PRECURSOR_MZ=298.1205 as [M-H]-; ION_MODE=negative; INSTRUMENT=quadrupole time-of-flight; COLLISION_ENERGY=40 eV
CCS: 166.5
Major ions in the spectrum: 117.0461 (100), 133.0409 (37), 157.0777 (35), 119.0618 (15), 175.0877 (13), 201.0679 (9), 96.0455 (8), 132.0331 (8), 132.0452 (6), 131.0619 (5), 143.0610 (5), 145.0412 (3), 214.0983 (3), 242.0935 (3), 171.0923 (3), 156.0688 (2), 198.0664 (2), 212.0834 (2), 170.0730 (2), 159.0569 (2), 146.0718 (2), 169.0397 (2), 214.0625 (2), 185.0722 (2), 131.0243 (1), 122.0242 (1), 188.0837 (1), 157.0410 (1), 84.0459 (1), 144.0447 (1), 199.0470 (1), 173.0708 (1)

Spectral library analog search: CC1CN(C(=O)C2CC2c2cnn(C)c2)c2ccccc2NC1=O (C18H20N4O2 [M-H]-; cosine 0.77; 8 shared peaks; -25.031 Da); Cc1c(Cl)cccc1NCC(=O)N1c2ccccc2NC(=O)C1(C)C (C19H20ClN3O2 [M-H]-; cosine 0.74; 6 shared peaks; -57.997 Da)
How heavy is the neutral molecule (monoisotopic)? 299.1270
Chemical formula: C16H17N3O3
Rings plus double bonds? 10
Proposed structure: Cc1noc(C)c1C(=O)N1CC(C)C(=O)Nc2ccccc21
